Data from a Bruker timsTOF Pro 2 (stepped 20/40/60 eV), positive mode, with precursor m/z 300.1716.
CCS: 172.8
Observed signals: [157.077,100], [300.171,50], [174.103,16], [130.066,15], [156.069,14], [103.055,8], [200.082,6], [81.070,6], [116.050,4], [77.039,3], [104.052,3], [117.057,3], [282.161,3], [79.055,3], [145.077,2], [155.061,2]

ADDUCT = [M+H]+
PRECURSOR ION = C17H22N3O2+
DIAGNOSTIC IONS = 77.039 = phenyl
FORMULA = C17H21N3O2
GROUPS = amide; alcohol; benzene ring; imidazole
SMILES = CC(O)(C(=O)NCc1nccn1-c1ccccc1)C1CCC1
NAME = 2-cyclobutyl-2-hydroxy-N-[(1-phenyl-1H-imidazol-2-yl)methyl]propanamide
